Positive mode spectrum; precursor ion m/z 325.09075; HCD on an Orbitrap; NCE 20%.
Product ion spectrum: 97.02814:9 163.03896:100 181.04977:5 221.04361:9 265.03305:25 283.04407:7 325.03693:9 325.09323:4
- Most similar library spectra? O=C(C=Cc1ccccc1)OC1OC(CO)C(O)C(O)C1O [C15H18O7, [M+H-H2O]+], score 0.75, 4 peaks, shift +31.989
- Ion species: [M+NH4]+
- Mass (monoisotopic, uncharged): 307.0569
- Formula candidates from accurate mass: C9H14N3O7P (0.0 ppm), C12H19ClNO2PS (+2.2 ppm), C8H14Cl2F3N5 (-3.0 ppm), C10H10N7O3P (-4.4 ppm); 32 CHNOPSFCl formulas within 5 ppm
- State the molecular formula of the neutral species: C9H14N3O7P
- Formula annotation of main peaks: 97.02814 C5H5O2+
- What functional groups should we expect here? alcohol; phosphate; pyrimidine
- Structure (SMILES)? Nc1ccn(C2CC(O)C(COP(=O)(O)O)O2)c(=O)n1
- Compound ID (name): [(2R,3S,5R)-3-hydroxy-5-(2-hydroxy-4-iminopyrimidin-1-yl)oxolan-2-yl]methyl dihydrogen phosphate
